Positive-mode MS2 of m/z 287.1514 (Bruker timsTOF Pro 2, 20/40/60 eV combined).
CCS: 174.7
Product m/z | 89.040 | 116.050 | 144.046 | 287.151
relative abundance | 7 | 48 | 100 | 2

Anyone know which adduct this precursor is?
[M+H]+
Theoretical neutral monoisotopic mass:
286.1430
Possible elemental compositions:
C13H23N2O3P (-1.8 ppm), C15H18N4O2 (+4.0 ppm), C7H23ClN8S (-4.8 ppm), C10H19ClN8 (+7.0 ppm), C12H22N4O2S (-7.8 ppm); 23 CHNOPSFCl formulas within 10 ppm
Formula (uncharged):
C15H18N4O2
Fragment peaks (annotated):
144.046 C9H6NO+; 116.050 C8H6N+
Calculate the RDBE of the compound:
9
Canonical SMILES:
O=C(c1ccc2cc[nH]c2c1)N1CCN(CC(N)=O)CC1
